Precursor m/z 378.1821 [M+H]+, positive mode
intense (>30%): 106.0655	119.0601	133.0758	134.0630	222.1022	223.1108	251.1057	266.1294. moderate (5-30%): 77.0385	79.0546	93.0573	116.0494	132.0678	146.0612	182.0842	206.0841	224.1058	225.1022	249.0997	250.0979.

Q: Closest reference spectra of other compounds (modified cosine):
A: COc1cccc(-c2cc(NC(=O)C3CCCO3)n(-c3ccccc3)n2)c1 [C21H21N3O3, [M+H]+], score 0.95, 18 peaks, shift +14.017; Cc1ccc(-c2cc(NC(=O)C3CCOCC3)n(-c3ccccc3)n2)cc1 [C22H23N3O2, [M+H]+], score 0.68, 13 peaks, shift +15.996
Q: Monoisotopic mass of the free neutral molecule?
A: 377.1739
Q: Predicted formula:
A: C22H23N3O3
Q: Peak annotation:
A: 266.1294 C16H16N3O+; 225.1022 C14H13N2O+; 222.1022 C14H12N3+; 206.0841 C14H10N2+; 77.0385 C6H5+
Q: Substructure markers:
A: 77.0385 = phenyl
Q: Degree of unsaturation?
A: 13
Q: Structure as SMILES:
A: n1c(-c2cccc(OC)c2)cc(NC(=O)C2CCOCC2)n1-c1ccccc1
Q: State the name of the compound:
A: N-[3-(3-methoxyphenyl)-1-phenyl-1H-pyrazol-5-yl]oxane-4-carboxamide
Q: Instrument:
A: Bruker timsTOF Pro 2
Q: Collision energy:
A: 60 eV
Q: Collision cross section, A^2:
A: 198.8
